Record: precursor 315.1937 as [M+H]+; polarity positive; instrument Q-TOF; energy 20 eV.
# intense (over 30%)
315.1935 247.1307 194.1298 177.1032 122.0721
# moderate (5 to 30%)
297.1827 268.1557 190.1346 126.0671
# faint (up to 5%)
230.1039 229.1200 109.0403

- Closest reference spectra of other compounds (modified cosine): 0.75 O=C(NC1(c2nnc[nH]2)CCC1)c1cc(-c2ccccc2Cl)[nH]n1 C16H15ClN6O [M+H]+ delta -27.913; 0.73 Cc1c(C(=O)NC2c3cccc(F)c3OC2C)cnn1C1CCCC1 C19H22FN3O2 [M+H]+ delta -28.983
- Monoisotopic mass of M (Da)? 314.1855
- Candidate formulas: C15H26F4O2 (-1.5 ppm), C16H22N6O (+2.9 ppm), C10H24F2N6O3 (-4.4 ppm), C15H26N2O5 (+7.2 ppm), C17H27FO4 (-9.3 ppm); 23 CHNOPSFCl formulas within 10 ppm
- From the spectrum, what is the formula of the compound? C16H22N6O
- Give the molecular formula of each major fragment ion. 247.1307 C11H15N6O+, 194.1298 C10H16N3O+, 122.0721 C6H8N3+
- Double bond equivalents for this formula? 9
- Annotated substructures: amide; pyrazole
- Molecular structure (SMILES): C1CCC1(NC(=O)c1cc(C)n(C(C)C2CC2)n1)c1nnc[nH]1
